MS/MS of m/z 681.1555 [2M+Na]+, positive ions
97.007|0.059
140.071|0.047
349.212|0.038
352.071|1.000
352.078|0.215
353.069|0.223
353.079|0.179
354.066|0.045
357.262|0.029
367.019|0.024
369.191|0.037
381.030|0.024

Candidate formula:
C16H15N3O3S
Degrees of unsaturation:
11
Suggested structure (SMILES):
Cn1cc(-c2ncc(C(=O)OCCOc3ccccc3)s2)cn1
Instrument:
Bruker timsTOF Pro 2
Energy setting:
40 eV
CCS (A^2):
250.3
